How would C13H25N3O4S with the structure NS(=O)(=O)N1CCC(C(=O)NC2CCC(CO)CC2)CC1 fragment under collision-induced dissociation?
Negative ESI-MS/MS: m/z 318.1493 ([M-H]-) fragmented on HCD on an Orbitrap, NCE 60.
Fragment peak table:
77.9651 100 NO2S-
127.0874 88 C6H11N2O-
221.1662 33 C13H21N2O-
239.1768 14 C13H23N2O2-
41.9981 11 CNO-
94.9916 9 H3N2O2S-
153.1031 8 C8H13N2O-
219.1504 5 C13H19N2O-
237.1611 4 C13H21N2O2-
125.0717 4 C6H9N2O-
78.9729 3 HNO2S-
79.9807 2 H2NO2S-
